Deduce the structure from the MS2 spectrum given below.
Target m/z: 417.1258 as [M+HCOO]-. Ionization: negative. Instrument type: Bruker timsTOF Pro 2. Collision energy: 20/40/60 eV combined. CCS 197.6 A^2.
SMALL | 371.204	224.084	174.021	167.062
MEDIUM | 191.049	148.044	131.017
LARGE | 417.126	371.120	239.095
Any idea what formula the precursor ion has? C18H26ClN2O5S-
Interpreted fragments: 371.120 C17H24ClN2O3S-, 239.095 C12H16ClN2O-, 191.049 C6H11N2O3S-, 148.044 C5H10NO2S-, 131.017 C5H7O2S-
Formula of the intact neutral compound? C17H25ClN2O3S
Groups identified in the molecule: urea; benzene ring; aryl chloride
Suggested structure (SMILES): C(CNC(=O)NCC1CCCS1(=O)=O)(c1ccc(Cl)cc1)C(C)C
Compound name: 1-[2-(4-chlorophenyl)-3-methylbutyl]-3-[(1,1-dioxo-1lambda6-thiolan-2-yl)methyl]urea
